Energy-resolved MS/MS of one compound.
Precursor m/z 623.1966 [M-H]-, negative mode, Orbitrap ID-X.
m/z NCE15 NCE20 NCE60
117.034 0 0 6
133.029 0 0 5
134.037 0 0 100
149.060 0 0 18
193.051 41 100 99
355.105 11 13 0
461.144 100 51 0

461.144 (C23H25O10-) rules the low-energy spectrum, and 134.037 (C8H6O2-) rules the high-energy one.
What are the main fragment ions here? 461.144 C23H25O10-; 355.105 C16H19O9-; 193.051 C10H9O4-; 149.060 C9H9O2-; 134.037 C8H6O2-
Write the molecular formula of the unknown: C29H36O15
Record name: Bletilloside A
Propose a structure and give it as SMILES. COc1cc(C=CC(=O)OCc2ccc(OC3OC(CO)C(O)C(O)C3O)cc2)ccc1OC1OC(CO)C(O)C(O)C1O
